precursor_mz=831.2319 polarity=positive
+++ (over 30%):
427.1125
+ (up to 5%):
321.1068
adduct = [2M+Na]+
neutral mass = 404.1228
formula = C20H24N2O3S2
groups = sulfone; urea; benzene ring; thiophene
smiles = Cc1ccccc1C1(CNC(=O)NC2CC(C)S(=O)(=O)c3sccc32)CC1
instrument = Bruker timsTOF Pro 2
collision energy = 60 eV
ccs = 274.9
